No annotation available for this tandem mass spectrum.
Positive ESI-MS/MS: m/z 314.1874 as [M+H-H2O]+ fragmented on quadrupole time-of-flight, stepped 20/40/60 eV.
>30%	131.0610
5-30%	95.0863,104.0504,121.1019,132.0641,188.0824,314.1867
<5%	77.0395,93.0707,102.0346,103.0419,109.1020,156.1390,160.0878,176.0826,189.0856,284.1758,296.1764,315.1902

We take [M+H-H2O]+, so the intact neutral weighs 314.1874 + 17.0033 = 331.1907 Da.
24 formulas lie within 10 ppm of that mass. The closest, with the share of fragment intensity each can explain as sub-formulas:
C11H25N9OS +1.2 ppm, 80%
C18H25N3O3 +3.3 ppm, 94%
C12H26N7O2P +6.4 ppm, 88%
C13H23F2N7O -7.6 ppm, 84%
C11H22FN9O2 +8.0 ppm, 87%
C18H25N3O3 explains the most fragment signal, so it is taken as the formula (+3.3 ppm, 8 rings plus double bonds).
The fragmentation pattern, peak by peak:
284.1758 C17H22N3O+, loss of formaldehyde (CH2O)
188.0824 C10H10N3O+, loss of C8H14O
156.1390 C9H18NO+, loss of C9H6N2O
131.0610 C8H7N2+, loss of C10H17NO2
121.1019 C9H13+, loss of C9H11N3O2
104.0504 C7H6N+, loss of C11H18N2O2
95.0863 C7H11+, loss of C11H13N3O2
Pieces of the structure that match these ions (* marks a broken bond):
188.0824 *CNC(=O)CNc1ccc(C#N)cc1
156.1390 *NCC(C)(C)C1(*)CCOCC1
131.0610 *CNc1ccc(C#N)cc1
104.0504 *c1ccc(C#N)cc1
Hence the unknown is c1cc(NCC(=O)NCC(C)(C)C2(O)CCOCC2)ccc1C#N, corresponding to C18H25N3O3.
